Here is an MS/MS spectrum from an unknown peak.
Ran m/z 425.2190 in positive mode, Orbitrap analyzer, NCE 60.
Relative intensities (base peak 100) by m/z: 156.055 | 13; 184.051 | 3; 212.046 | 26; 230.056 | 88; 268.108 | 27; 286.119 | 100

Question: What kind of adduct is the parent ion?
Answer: [M+H]+
Question: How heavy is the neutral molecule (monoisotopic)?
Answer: 424.2111
Question: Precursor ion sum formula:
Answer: C23H29N4O4+
Question: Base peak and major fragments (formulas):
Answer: 268.108 C15H14N3O2+; 212.046 C11H6N3O2+; 156.055 C9H6N3+
Question: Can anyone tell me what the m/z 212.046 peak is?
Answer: C11H6N3O2+
Question: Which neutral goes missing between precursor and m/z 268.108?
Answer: C8H15NO2
Question: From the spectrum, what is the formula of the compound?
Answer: C23H28N4O4
Question: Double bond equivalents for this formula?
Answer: 12
Question: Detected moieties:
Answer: ester, amide, benzene ring, piperidine, pyrazole
Question: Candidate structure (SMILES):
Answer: C(=O)(OCC)C1CCCN(C(=O)c2cc3c(=O)n(CC(C)C)c4ccccc4n3n2)C1
Question: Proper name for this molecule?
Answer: ETHYL 1-[5-(2-METHYLPROPYL)-4-OXO-4H,5H-PYRAZOLO[1,5-A]QUINOXALINE-2-CARBONYL]PIPERIDINE-3-CARBOXYLATE
